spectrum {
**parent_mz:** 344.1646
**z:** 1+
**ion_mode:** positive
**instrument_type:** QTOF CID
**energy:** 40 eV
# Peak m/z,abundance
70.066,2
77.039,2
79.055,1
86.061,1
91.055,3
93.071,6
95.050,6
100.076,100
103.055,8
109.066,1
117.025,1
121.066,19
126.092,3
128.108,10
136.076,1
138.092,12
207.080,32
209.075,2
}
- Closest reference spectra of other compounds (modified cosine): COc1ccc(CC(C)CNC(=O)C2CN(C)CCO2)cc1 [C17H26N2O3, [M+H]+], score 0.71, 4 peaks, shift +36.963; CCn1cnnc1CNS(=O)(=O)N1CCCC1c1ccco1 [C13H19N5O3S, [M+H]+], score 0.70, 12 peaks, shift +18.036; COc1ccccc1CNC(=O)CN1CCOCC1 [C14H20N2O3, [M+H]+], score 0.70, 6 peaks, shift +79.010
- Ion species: [M+H]+
- What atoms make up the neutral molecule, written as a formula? C15H25N3O4S
- Elemental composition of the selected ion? C15H26N3O4S+
- Candidate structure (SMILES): c1(C2CCCN2S(=O)(=O)NC(C)CN2CCOCC2)ccco1
- Name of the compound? 2-(furan-2-yl)-N-[1-(morpholin-4-yl)propan-2-yl]pyrrolidine-1-sulfonamide
